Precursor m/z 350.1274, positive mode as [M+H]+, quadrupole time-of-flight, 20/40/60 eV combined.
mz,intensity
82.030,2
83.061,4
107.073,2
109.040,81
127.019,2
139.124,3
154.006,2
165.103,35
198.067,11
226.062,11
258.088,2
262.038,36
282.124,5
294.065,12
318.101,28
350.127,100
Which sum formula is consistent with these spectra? C17H20ClN3O3
Give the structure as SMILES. COC(=O)c1cccc(NC(=O)c2cnn(CC(C)C)c2C)c1Cl
